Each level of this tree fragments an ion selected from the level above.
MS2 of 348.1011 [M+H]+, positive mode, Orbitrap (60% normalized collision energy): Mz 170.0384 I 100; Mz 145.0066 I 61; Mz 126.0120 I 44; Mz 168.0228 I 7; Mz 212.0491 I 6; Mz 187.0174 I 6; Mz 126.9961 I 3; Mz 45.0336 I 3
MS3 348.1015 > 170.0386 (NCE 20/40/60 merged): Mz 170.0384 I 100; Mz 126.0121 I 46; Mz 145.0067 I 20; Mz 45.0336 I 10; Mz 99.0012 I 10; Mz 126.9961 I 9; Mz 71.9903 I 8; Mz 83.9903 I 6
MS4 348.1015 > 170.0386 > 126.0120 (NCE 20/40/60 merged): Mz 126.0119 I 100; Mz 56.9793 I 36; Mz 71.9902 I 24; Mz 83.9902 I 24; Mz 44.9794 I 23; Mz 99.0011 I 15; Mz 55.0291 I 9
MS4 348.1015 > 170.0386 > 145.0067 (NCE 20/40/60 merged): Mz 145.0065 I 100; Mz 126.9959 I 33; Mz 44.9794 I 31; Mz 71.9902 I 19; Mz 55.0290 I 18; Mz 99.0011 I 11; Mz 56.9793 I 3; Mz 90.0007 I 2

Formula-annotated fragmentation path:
C16H18N3O4S+ -(C10H10O3)-> C6H8N3OS+ -(C2H4O)-> C4H4N3S+
- Molecular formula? C16H17N3O4S
- Which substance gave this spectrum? N-[4-(8-methoxy-2,3,4,5-tetrahydro-1,4-benzoxazepine-4-carbonyl)-1,3-thiazol-2-yl]acetamide
- Proposed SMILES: COc1ccc2c(c1)OCCN(C(=O)c1csc(NC(C)=O)n1)C2
